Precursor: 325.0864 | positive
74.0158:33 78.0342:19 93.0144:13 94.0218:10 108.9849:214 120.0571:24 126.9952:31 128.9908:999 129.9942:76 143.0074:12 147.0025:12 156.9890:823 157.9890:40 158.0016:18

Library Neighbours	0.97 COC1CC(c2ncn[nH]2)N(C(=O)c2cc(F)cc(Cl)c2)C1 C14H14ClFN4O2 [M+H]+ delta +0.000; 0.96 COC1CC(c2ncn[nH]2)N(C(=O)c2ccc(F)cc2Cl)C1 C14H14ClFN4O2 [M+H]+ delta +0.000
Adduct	[M+H]+
Neutral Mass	324.0789
Candidate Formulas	C14H14ClFN4O2 (+0.6 ppm), C13H18ClFO6 (+4.7 ppm), C12H10F6N4 (-5.7 ppm); 87 CHNOPSFCl formulas within 10 ppm
Formula	C14H14ClFN4O2
Fragments	128.9908 C6H3ClF+
Smiles	COC1CC(c2ncn[nH]2)N(C(=O)c2cccc(F)c2Cl)C1
Instrument	Bruker timsTOF Pro 2
Collision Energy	60 eV
Ccs	167.2
